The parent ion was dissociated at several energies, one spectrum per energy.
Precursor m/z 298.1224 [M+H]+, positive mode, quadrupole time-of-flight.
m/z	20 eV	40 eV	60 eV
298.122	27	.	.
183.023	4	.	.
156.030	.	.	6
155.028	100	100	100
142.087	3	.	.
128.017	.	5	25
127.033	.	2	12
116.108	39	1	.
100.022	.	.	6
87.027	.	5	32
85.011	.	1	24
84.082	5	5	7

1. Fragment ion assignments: 155.028 C6H7N2OS+; 127.033 C5H7N2S+; 116.108 C6H14NO+
2. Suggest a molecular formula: C13H19N3O3S
3. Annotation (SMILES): COC1CCCN(C(=O)C(=O)Nc2nc(C)c(C)s2)C1
